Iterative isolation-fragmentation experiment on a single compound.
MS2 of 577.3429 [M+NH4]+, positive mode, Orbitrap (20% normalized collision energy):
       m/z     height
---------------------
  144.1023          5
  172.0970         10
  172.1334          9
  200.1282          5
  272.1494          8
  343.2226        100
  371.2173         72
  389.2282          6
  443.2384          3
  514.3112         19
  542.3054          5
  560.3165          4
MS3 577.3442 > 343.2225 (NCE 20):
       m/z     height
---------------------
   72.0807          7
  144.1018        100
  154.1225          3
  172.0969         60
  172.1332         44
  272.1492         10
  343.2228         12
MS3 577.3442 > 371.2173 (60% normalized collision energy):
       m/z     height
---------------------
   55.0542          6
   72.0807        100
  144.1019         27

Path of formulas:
C26H49N4O10+ -(C9H18N2O5)-> C17H31N2O5+
C26H49N4O10+ -(C8H18N2O4)-> C18H31N2O6+
Formula	C26H45N3O10
Class	Depsipeptides
Smiles	CC(O)C(=O)NC(C(=O)OC(C(=O)NC(C(=O)OC(C)C(=O)NC(C(=O)O)C(C)C)C(C)C)C(C)C)C(C)C
